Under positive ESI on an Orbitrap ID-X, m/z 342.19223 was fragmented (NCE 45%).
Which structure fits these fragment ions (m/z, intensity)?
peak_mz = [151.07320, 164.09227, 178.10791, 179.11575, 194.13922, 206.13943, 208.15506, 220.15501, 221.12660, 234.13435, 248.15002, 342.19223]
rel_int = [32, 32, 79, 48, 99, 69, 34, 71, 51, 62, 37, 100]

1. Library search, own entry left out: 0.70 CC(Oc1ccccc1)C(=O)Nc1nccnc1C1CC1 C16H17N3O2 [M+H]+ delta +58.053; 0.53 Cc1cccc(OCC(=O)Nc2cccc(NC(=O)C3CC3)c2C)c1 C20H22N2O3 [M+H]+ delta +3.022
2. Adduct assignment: [M+H]+
3. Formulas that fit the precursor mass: C18H23N5O2 (-0.6 ppm), C9H25FN9O2P (-1.0 ppm), C13H23F4N5O (+3.2 ppm), C12H29Cl2N7 (-3.5 ppm); 15 CHNOPSFCl formulas within 5 ppm
4. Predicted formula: C18H23N5O2
5. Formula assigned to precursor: C18H24N5O2+
6. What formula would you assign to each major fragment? 234.13435 C11H16N5O+; 220.15501 C11H18N5+; 206.13943 C10H16N5+; 194.13922 C9H16N5+; 178.10791 C8H12N5+
7. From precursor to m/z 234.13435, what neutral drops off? C7H8O
8. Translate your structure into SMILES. CN(C)c1nc(N2CCCC2)ncc1NC(=O)COc1ccccc1
